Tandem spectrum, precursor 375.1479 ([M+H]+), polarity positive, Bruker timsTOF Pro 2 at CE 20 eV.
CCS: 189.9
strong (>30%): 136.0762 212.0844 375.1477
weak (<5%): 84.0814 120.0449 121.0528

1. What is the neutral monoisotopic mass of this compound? 374.1397
2. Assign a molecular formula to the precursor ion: C20H24ClN2O3+
3. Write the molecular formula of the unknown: C20H23ClN2O3
4. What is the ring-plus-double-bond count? 10
5. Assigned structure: C1CC(Oc2ccccc2Cl)CCN1C(=O)CNc1ccccc1OC
